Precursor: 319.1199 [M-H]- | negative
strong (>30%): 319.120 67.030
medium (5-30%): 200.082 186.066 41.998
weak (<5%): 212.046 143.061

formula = C18H16N4O2
fragments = 200.082 C11H10N3O-; 186.066 C10H8N3O-; 67.030 C3H3N2-; 41.998 CNO-
diagnostic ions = 41.998 = cyanate
rdbe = 13
groups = amide, benzene ring, imidazole
smiles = Cc1ccc(NC(=O)c2[nH]cnc2C(=O)Nc2ccccc2)cc1
instrument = Orbitrap ID-X
collision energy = merged NCE 20/45/60
